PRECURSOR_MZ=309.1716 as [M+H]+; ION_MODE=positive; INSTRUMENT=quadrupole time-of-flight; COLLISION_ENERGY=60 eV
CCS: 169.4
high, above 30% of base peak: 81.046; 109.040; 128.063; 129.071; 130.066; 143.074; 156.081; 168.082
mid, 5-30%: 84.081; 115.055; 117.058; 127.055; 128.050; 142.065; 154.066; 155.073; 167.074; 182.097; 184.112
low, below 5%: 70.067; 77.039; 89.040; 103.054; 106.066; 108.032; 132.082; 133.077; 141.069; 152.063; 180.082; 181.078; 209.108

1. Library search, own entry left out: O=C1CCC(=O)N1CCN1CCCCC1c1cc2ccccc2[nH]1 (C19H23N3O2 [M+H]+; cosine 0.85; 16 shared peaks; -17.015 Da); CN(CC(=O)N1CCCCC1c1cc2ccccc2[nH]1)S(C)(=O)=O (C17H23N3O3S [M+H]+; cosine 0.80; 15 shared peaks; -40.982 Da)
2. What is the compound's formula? C18H20N4O
3. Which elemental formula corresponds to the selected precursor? C18H21N4O+
4. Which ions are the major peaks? 143.074 C10H9N+, 109.040 C5H5N2O+, 81.046 C4H5N2+
5. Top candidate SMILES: O=C(Cc1ncc[nH]1)N1CCCCC1c1cc2ccccc2[nH]1
